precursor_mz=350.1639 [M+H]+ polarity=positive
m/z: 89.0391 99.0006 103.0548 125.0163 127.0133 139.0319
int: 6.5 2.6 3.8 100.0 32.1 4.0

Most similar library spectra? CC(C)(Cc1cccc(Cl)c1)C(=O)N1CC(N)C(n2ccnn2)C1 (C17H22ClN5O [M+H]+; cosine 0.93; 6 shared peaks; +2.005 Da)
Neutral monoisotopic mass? 349.1557
Possible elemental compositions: C11H24ClN9S (+0.7 ppm), C18H24ClN3O2 (+2.6 ppm), C8H22ClF2N9O2 (+3.8 ppm), C11H26F3N5S2 (-4.4 ppm), C11H21ClFN9O (+7.0 ppm); 52 CHNOPSFCl formulas within 10 ppm
What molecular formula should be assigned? C18H24ClN3O2
What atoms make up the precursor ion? C18H25ClN3O2+
Top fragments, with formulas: 125.0163 C7H6Cl+; 89.0391 C7H5+
Any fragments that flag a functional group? 125.0163 = chlorobenzyl
RDBE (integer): 8
What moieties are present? amide, benzene ring, aryl chloride
Enter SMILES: CC(C)c1noc(CCNC(=O)C(C)(C)Cc2cccc(Cl)c2)n1
MS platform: Bruker timsTOF Pro 2
Energy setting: 60 eV
CCS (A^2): 175.7
